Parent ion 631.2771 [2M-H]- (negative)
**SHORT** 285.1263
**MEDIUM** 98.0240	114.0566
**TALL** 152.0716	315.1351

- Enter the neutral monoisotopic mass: 316.1423
- Best-fit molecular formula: C17H20N2O4
- Top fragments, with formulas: 315.1351 C17H19N2O4-, 152.0716 C8H10NO2-, 114.0566 C5H8NO2-, 98.0240 C4H4NO2-
- Molecular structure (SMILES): Cc1ccc(N2CC(C(=O)N3CCC(C(=O)O)C3)CC2=O)cc1
- Which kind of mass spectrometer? Bruker timsTOF Pro 2
- Energy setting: 60 eV
- CCS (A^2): 242.3
